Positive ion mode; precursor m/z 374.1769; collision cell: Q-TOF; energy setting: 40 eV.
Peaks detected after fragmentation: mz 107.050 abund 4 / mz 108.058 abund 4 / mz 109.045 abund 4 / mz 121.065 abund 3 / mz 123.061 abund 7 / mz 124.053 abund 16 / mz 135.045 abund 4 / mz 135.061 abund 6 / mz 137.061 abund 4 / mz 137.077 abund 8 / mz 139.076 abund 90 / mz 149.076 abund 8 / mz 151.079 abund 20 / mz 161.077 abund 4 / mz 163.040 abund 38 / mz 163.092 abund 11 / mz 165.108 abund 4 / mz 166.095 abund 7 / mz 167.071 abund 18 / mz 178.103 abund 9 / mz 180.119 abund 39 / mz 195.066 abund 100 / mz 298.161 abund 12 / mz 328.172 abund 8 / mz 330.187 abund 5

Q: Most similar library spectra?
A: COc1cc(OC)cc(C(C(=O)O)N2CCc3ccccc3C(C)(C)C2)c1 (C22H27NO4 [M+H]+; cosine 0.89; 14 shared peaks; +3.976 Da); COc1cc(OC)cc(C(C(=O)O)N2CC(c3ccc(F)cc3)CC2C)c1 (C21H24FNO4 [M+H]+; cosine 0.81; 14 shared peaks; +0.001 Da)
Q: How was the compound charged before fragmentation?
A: [M+H]+
Q: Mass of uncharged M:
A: 373.1689
Q: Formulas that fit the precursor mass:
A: C21H24FNO4 (+1.8 ppm), C16H34Cl2NO2P (-2.1 ppm), C14H32NO6PS (+2.2 ppm), C11H25F2N7O3S (-3.1 ppm), C11H23ClF3N9 (-5.6 ppm); 68 CHNOPSFCl formulas within 10 ppm
Q: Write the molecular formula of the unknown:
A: C21H24FNO4
Q: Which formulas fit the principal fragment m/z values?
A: 298.161 C19H21FNO+, 195.066 C10H11O4+, 180.119 C11H15FN+, 178.103 C11H13FN+, 167.071 C9H11O3+, 163.092 C11H12F+, 163.040 C9H7O3+, 151.079 C9H10FN+
Q: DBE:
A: 10
Q: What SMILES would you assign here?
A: COc1cc(OC)cc(C(C(=O)O)N2CCc3ccc(F)cc3C(C)C2)c1
Q: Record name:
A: 2-(3,5-dimethoxyphenyl)-2-(8-fluoro-1-methyl-2,3,4,5-tetrahydro-1H-3-benzazepin-3-yl)acetic acid
